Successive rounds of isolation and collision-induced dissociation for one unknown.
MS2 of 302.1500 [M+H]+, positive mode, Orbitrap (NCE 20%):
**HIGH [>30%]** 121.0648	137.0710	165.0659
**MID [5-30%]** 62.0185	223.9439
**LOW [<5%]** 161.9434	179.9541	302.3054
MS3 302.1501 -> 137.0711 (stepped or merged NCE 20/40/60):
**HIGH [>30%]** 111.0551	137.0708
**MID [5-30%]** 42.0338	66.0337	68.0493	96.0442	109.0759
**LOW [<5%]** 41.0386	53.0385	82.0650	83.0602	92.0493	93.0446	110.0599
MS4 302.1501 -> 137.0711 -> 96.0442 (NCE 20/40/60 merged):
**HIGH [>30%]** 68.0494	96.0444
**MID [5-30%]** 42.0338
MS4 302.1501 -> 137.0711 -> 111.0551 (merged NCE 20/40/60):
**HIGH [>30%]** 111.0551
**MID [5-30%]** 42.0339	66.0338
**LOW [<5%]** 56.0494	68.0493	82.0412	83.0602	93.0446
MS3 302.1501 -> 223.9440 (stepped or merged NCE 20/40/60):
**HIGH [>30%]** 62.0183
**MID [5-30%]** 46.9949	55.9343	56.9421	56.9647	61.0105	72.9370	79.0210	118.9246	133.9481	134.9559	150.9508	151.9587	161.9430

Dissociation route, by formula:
C16H20N3O3+ -(C9H11NO2)-> C7H9N2O+ -(C2H3N)-> C5H6NO+
C16H20N3O3+ -(C9H11NO2)-> C7H9N2O+ -(C2H2)-> C5H7N2O+
1. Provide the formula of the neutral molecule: C16H19N3O3
2. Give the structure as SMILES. c1cc(OC)ccc1CNC(=O)C(C)n1nc(C)ccc1=O
